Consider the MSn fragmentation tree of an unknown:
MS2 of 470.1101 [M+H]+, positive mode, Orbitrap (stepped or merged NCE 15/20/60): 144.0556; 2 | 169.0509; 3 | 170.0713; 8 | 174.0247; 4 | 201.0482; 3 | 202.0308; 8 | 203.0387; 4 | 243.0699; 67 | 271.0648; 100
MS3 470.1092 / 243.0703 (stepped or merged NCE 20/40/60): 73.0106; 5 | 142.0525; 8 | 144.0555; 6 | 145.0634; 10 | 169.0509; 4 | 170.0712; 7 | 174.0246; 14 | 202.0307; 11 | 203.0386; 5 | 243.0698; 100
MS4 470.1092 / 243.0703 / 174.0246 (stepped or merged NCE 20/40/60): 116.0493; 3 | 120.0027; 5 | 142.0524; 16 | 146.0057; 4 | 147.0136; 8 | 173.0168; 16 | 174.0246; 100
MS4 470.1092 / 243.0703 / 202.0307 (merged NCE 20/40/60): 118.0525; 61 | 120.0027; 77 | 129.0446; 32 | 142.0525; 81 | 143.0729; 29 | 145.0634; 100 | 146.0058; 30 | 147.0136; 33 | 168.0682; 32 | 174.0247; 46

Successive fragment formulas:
C25H20N5OS2+, minus C13H9NOS gives C12H11N4S+, minus C3H5 gives C9H6N4S+
MolecularFormula: C25H19N5OS2. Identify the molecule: inauhzin. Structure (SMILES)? CCC(Sc1nnc2c(n1)[nH]c1ccccc12)C(=O)N1c2ccccc2Sc2ccccc21.
